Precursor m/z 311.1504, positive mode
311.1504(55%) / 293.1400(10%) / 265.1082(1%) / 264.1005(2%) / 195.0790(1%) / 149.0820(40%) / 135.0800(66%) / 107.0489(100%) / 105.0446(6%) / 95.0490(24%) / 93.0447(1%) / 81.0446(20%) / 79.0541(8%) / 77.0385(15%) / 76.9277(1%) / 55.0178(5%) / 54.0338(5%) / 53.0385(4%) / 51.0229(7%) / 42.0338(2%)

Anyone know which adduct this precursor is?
[M+H]+
Formula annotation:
C17H18N4O2
Major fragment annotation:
149.0820 C7H9N4+, 135.0800 C9H11O+, 107.0489 C7H7O+, 95.0490 C6H7O+, 77.0385 C6H5+
Any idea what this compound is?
2-(4-ETHOXYPHENYL)-N-{2-METHYL-[1,2,4]TRIAZOLO[1,5-A]PYRIDIN-8-YL}ACETAMIDE
Give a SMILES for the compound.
c1ccc(NC(=O)Cc2ccc(OCC)cc2)c2nc(C)nn12
Which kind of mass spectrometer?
Orbitrap ID-X, MSn scans merged into one pseudo-MS2
Energy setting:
stepped or merged NCE 20/30/40/60
